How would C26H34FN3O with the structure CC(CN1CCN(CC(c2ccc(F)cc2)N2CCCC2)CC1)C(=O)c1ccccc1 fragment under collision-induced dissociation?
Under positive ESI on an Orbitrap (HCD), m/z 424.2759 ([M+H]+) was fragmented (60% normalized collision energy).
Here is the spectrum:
42.034 40
56.049 83
70.065 376
77.039 38
82.065 125
95.049 64
97.076 948
103.054 102
105.034 672
109.045 67
110.084 64
118.042 36
123.061 747
135.061 36
176.087 66
178.103 96
190.103 47
191.098 35
192.118 256
219.129 999
